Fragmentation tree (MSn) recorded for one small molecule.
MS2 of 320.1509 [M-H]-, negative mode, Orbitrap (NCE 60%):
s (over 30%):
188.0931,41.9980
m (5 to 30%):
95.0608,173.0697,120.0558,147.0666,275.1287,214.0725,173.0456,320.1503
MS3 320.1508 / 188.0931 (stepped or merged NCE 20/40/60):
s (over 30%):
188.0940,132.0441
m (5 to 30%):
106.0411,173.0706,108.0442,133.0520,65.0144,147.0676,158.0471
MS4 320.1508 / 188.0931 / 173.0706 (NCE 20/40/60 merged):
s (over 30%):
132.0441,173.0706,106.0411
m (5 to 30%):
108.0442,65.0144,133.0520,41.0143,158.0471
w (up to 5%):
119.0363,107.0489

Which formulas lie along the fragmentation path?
C18H18N5O-, minus C9H8O gives C9H10N5-, minus CH3 gives C8H7N5-
Composition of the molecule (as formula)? C18H19N5O. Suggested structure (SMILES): Cc1ccc(C)c(C(=O)Nc2cnc(-n3nc(C)cc3C)nc2)c1.
